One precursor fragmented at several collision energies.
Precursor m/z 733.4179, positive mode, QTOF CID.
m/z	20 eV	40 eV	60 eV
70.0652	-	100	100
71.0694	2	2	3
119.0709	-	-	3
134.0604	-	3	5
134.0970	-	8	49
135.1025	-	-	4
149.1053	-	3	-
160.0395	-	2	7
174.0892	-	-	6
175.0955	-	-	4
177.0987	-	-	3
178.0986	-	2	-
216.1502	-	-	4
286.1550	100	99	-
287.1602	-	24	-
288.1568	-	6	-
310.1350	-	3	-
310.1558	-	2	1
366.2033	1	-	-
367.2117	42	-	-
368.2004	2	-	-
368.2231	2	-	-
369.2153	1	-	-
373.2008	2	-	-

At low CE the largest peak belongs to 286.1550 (C16H20N3O2+); by high CE, 70.0652 (C4H8N+) is largest.
1. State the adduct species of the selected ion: [2M+H]+
2. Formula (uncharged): C21H26N4O2
3. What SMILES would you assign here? Cn1cccc1C1CCCN1C(=O)NCc1cccc(C(=O)NC2CC2)c1
